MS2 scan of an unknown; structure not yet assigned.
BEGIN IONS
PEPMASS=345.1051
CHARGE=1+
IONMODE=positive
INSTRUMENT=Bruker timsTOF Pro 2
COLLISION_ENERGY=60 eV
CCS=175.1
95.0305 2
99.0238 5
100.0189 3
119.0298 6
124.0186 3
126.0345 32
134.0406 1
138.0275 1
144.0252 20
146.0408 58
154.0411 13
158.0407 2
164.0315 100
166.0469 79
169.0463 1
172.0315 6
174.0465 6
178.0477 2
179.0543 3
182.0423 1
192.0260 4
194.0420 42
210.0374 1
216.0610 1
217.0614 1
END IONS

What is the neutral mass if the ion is [M+H]+? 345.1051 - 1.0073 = 344.0978 Da.
Mass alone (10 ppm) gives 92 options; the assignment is C18H14F2N2O3, error +1.7 ppm, RDBE 12.
Explaining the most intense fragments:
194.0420 C10H6F2NO+, loss of C8H9NO2
192.0260 C10H4F2NO+, loss of C8H11NO2
166.0469 C9H6F2N+, loss of C9H9NO3
164.0315 C9H4F2N+, loss of C9H11NO3
124.0186 C9H2N+, loss of C9H13F2NO3
Candidate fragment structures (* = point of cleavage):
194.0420 *C(=O)c1cnc2c(F)ccc(F)c2c1
192.0260 *C(=O)c1cnc2c(F)ccc(F)c2c1
166.0469 *c1cnc2c(F)ccc(F)c2c1
164.0315 *c1cnc2c(F)ccc(F)c2c1
What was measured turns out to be O=C(c1cnc2c(F)ccc(F)c2c1)N1CCOC(c2ccco2)C1, i.e. C18H14F2N2O3.
